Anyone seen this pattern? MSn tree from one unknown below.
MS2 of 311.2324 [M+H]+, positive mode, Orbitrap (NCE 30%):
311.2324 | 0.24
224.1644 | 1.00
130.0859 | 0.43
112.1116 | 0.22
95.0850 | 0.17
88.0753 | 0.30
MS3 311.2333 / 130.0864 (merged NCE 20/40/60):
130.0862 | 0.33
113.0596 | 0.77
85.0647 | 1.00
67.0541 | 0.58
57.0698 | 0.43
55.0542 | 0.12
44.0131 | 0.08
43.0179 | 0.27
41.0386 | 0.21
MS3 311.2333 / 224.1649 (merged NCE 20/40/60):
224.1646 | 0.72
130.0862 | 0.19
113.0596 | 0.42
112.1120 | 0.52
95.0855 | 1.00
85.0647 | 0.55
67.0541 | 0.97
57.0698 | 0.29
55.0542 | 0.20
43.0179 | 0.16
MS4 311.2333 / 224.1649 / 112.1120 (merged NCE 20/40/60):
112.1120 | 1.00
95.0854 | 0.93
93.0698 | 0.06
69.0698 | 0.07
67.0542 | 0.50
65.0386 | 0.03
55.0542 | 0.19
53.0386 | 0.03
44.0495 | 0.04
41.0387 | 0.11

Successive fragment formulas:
C17H31N2O3+, minus C11H19NO gives C6H12NO2+
C17H31N2O3+, minus C4H9NO gives C13H22NO2+, minus C6H8O2 gives C7H14N+
formula	C17H30N2O3
smiles	O=C(NCC1(N2CCOCC2)CCCCC1)C1CCCOC1
name	N-{[1-(morpholin-4-yl)cyclohexyl]methyl}oxane-3-carboxamide
